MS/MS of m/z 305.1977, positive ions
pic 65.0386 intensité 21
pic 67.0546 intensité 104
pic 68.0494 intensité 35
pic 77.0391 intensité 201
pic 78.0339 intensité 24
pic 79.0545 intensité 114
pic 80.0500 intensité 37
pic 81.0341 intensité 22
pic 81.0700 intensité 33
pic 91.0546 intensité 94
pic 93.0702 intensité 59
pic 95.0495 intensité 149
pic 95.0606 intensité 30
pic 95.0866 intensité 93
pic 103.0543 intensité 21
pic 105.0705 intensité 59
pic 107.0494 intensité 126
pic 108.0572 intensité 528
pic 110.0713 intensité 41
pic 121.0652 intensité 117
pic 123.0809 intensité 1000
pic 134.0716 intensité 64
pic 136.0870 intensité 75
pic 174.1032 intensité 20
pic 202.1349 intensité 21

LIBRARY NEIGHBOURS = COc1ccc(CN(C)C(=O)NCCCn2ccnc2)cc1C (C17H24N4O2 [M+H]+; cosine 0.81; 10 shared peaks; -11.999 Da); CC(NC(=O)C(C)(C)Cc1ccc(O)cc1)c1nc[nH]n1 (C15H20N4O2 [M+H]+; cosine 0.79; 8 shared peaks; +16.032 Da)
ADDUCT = [M+H]+
FORMULA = C16H24N4O2
PRECURSOR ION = C16H25N4O2+
SMILES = CCc1ccc(C(C)NC2CCc3nc(COC)nn3C2)o1
INSTRUMENT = Bruker timsTOF Pro 2
COLLISION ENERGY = 60 eV
CCS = 177.0
